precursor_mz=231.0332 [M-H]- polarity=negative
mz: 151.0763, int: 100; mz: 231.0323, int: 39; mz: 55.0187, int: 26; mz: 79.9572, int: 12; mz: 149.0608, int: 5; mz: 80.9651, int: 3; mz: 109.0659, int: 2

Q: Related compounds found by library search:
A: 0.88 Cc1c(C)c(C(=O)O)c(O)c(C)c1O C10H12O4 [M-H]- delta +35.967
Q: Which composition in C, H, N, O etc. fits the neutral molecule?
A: C9H12O5S
Q: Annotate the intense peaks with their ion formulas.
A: 151.0763 C9H11O2-, 149.0608 C9H9O2-, 79.9572 O3S-
Q: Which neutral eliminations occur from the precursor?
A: O3S (sulfur trioxide) to 151.0763
Q: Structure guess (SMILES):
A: Cc1cc(OS(=O)(=O)O)c(C)c(O)c1C
Q: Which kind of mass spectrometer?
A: Orbitrap ID-X, MSn scans merged into one pseudo-MS2
Q: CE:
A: merged NCE 20/30/40/60
